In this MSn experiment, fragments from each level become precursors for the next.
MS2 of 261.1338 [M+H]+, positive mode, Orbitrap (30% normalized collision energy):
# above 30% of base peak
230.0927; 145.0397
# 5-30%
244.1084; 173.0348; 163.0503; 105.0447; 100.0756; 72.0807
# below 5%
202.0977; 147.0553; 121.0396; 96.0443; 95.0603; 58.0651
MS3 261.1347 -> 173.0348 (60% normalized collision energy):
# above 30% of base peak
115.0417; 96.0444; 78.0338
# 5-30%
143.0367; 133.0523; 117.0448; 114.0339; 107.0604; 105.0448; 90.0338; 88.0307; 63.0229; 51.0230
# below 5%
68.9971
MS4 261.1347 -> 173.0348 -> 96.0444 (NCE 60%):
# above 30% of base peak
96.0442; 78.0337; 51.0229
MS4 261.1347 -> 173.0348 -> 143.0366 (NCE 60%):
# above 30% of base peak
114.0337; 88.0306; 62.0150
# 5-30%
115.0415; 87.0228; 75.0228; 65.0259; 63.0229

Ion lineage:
C13H17N4O2+ -(C4H12N2)-> C9H5N2O2+ -(NO)-> C9H5NO+
1. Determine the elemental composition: C13H16N4O2
2. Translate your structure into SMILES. CNC(C)CNC(=O)c1cc(-c2ccccn2)no1
